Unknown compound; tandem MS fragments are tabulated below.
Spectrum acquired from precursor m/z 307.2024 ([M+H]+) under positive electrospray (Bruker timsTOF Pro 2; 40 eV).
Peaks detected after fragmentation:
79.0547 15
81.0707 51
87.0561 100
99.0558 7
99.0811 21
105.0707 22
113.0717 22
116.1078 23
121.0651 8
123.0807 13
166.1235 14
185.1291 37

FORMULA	C17H26N2O3
SMILES	Cc1cccc(C)c1OCCNC(=O)NC1CCOC(C)C1
